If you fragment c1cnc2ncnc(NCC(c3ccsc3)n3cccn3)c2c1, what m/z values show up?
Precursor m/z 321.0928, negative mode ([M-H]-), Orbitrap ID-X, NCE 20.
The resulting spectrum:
> 30 %: [67.030 145.052 321.093]
5–30 %: [253.055]
